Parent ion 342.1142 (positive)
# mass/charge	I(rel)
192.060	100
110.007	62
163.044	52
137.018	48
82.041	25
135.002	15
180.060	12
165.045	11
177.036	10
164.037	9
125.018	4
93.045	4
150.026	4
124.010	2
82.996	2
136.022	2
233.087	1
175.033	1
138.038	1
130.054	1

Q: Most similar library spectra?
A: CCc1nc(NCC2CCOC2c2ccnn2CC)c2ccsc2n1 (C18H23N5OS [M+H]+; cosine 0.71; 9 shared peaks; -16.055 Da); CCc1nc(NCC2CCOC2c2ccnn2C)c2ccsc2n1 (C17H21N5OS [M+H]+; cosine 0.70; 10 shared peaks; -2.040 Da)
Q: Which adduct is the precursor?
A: [M+H]+
Q: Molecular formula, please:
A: C15H15N7OS
Q: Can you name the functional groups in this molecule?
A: thiophene, pyrimidine
Q: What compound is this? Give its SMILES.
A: CCc1nc(NCCc2nnc3c(=O)[nH]ccn23)c2ccsc2n1
Q: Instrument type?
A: Bruker timsTOF Pro 2
Q: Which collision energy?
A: 60 eV
Q: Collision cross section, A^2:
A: 185.3
